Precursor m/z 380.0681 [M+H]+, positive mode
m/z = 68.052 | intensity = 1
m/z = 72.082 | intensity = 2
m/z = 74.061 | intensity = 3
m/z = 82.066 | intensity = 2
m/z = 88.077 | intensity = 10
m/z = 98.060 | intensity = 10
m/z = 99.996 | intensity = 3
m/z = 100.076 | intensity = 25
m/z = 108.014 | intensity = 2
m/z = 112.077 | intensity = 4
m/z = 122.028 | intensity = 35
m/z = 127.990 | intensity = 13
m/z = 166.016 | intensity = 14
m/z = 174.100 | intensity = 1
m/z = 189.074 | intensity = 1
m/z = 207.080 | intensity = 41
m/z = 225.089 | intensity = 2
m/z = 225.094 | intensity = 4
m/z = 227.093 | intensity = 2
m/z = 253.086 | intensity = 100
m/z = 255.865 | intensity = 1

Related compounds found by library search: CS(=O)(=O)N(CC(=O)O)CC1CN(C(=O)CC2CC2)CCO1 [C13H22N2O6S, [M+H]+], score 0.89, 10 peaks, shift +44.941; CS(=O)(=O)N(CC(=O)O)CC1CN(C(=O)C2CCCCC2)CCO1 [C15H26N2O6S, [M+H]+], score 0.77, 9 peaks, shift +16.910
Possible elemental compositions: C12H10FN9O3S (-0.8 ppm), C13H18ClN3O6S (+0.9 ppm), C11H19F2NO7S2 (+9.8 ppm); 159 CHNOPSFCl formulas within 10 ppm
What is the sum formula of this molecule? C13H18ClN3O6S
Assigned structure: CS(=O)(=O)N(CC(=O)O)CC1CN(C(=O)c2cc(Cl)c[nH]2)CCO1
Compound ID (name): 2-(N-{[4-(4-chloro-1H-pyrrole-2-carbonyl)morpholin-2-yl]methyl}methanesulfonamido)acetic acid
MS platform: Bruker timsTOF Pro 2
Collision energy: 40 eV
CCS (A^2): 178.4
